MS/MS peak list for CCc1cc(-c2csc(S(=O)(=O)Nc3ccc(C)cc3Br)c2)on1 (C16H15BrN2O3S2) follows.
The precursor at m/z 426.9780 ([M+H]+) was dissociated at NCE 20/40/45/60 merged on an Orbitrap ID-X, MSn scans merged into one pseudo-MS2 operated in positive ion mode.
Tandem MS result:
strong (>30%):
426.9782 [C16H16BrN2O3S2+]; 184.9833 [C6H5N2OS2+]; 183.9755 [C7H7BrN+]; 179.0396 [C9H9NOS+]; 106.0649 [C7H8N+]
medium (5-30%):
178.0320 [C9H8NOS+]; 136.0214 [C7H6NS+]; 105.0571 [C7H7N+]; 104.0493 [C7H6N+]; 81.9870 [C4H2S+]; 79.0541; 77.0384 [C6H5+]
